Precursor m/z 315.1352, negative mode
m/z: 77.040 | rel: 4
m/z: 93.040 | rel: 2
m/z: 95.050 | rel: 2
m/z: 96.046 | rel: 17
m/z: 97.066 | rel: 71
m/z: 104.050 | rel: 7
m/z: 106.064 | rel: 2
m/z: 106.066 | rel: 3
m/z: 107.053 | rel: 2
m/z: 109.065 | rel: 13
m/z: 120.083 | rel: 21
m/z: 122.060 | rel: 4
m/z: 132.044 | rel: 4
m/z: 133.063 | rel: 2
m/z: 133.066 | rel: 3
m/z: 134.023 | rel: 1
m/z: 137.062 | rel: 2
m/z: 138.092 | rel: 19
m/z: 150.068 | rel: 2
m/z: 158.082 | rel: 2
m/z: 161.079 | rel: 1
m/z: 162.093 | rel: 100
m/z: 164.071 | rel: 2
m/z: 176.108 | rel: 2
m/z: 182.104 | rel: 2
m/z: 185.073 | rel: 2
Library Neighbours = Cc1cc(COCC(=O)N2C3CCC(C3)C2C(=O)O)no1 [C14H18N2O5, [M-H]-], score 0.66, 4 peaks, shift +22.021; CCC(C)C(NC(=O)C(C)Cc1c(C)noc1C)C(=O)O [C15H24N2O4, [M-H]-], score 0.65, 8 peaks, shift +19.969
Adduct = [M-H]-
Candidate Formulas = C17H20N2O4 (+0.5 ppm), C8H25N6O3PS (-6.9 ppm), C10H25FN4O2S2 (+6.9 ppm), C12H26F2N2OS2 (-9.4 ppm); 47 CHNOPSFCl formulas within 10 ppm
Formula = C17H20N2O4
Fragments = 162.093 C10H12NO-; 138.092 C8H12NO-; 120.083 C8H10N-; 109.065 C7H9O-; 96.046 C5H6NO-
Rdbe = 9
Smiles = Cc1noc(C)c1CC(C)C(=O)NCc1cccc(C(=O)O)c1
Instrument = Bruker timsTOF Pro 2
Collision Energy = 40 eV
Ccs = 181.9
